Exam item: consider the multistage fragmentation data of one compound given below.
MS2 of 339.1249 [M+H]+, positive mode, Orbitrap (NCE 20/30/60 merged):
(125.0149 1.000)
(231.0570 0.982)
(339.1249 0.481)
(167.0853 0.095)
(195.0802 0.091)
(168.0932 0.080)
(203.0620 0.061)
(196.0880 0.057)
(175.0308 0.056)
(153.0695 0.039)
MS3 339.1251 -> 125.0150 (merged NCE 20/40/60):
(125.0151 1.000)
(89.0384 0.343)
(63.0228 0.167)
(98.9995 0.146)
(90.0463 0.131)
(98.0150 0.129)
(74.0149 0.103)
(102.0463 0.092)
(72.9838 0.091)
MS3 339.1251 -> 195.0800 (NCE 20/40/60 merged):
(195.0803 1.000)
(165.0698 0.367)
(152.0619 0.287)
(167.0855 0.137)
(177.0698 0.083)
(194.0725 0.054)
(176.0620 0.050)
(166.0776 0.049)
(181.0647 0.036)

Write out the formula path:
C20H20ClN2O+ -(C13H14N2O)-> C7H6Cl+
C20H20ClN2O+ -(C6H9ClN2)-> C14H11O+
1. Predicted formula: C20H19ClN2O
2. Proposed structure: Clc1ccccc1COc1cccc(CNCc2cccnc2)c1
